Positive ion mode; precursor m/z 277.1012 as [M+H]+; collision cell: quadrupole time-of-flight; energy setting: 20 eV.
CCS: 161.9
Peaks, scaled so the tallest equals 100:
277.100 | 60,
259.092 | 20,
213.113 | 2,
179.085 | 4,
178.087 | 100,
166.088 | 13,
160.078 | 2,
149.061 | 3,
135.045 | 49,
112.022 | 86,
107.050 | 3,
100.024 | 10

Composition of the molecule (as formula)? C14H16N2O2S. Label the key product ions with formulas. 259.092 C14H15N2OS+; 178.087 C10H12NO2+; 166.088 C9H12NO2+; 135.045 C8H7O2+; 112.022 C5H6NS+. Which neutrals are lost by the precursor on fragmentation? H2O (water) to 259.092. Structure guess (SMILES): Cc1ncsc1CN(C)Cc1ccc(C(=O)O)cc1.
